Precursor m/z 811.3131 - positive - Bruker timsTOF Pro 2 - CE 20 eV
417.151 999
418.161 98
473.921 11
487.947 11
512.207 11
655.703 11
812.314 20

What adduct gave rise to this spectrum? [2M+Na]+
Anyone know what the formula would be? C19H21F3N4O2
